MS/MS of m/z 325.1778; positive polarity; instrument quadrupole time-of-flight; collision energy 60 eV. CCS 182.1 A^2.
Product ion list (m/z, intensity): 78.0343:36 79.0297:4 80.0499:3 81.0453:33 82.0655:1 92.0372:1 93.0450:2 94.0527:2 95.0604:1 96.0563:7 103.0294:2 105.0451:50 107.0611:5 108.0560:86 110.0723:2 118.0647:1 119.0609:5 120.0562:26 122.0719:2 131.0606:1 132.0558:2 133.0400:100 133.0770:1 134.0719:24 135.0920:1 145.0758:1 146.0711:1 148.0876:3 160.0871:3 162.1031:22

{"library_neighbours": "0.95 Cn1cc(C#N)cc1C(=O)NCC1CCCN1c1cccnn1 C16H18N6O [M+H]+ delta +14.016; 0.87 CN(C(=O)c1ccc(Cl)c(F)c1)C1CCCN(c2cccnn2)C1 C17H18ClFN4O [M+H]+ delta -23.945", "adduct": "[M+H]+", "candidate_formulas": "C19H23F3O (+1.3 ppm), C17H20N6O (+2.0 ppm), C17H28N2S2 (+3.5 ppm), C14H24N6OS (-8.4 ppm), C15H30Cl2N2O (-9.2 ppm); 35 CHNOPSFCl formulas within 10 ppm", "formula": "C17H20N6O", "rdbe": "11", "smiles": "CN(CC1CCCN1c1cccnn1)C(=O)c1cc(C#N)cn1C"}
